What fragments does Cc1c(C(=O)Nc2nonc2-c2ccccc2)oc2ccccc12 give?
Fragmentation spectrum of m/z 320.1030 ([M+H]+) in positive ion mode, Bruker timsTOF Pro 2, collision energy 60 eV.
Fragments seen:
strong (>30%): 77.0392 [C6H5+] 103.0548 [C8H7+] 159.0446 [C10H7O2+]
medium (5-30%): 102.0471 [C8H6+] 105.0337 105.0707 [C8H9+] 115.0549 [C9H7+] 131.0496 [C9H7O+]
weak (<5%): 79.0551 [C6H7+] 89.0392 [C7H5+] 104.0499 158.0609 [C10H8NO+]
CCS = 171.9
